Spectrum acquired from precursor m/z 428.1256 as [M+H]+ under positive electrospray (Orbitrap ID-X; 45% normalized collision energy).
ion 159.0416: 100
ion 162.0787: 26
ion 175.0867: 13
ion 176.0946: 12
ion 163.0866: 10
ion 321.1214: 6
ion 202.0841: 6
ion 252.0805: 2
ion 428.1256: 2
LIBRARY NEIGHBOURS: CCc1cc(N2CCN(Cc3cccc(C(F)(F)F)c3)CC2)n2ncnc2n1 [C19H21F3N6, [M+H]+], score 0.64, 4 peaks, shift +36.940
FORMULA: C19H20F3N3O3S
GROUPS: sulfonamide, benzene ring, furan, pyrazole, trifluoromethyl
SMILES: Cc1nn(CCNS(=O)(=O)Cc2ccc(C(F)(F)F)cc2)c(C)c1-c1ccco1
